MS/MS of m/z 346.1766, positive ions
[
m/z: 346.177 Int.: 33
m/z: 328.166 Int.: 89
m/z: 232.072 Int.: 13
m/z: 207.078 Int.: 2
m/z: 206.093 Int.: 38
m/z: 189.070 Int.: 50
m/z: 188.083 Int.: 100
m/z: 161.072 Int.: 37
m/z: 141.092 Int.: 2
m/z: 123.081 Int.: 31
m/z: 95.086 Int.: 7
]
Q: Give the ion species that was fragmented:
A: [M+H]+
Q: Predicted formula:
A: C18H23N3O4
Q: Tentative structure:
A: Cn1c(=O)n(CC(=O)NC2(C)CCCCC2C(=O)O)c2ccccc21
Q: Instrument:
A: Bruker timsTOF Pro 2
Q: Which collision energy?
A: 20 eV
Q: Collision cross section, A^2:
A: 182.1
